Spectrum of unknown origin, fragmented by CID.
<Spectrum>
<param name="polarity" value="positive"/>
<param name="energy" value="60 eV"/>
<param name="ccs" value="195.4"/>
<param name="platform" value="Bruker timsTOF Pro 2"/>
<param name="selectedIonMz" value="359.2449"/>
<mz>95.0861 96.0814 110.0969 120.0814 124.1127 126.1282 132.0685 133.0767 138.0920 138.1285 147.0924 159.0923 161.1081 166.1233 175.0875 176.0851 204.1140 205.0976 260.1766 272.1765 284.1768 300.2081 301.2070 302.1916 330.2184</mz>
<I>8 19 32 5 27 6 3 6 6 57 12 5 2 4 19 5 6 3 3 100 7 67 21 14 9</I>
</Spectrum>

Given [M+H]+, one obtains M = 359.2449 - 1.0073 = 358.2376 Da.
Note: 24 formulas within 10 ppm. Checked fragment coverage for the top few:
C20H30N4O2 +2.1 ppm, 91%
C15H31ClN8 +4.5 ppm, 60%
C13H27FN10O +6.4 ppm, 84%
C18H29F3N4 +8.9 ppm, 80%
C16H26N10 +9.6 ppm, 79%
The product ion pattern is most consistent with C20H30N4O2 (mass error +2.1 ppm, RDBE 8).
Fragment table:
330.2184 C19H28N3O2+, loss of CH3N
300.2081 C18H26N3O+, loss of C2H5NO
272.1765 C16H22N3O+, loss of C4H9NO
175.0875 C10H11N2O+, loss of C10H20N2O
147.0924 C9H11N2+, loss of C11H20N2O2
138.1285 C9H16N+, loss of C11H15N3O2
124.1127 C8H14N+, loss of C12H17N3O2
110.0969 C7H12N+, loss of C13H19N3O2
96.0814 C6H10N+, loss of C14H21N3O2
Structural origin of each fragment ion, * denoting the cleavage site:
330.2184 *Cc1c(C2(*)CCOCC2)ncn1CC(=O)N1CCC2(CCC2)CC1
124.1127 *N1CCC2(CCC2)CC1
ID: C1CC2(CCO1)NCCc1c2ncn1CC(=O)N1CCC2(CCC2)CC1  FORMULA: C20H30N4O2
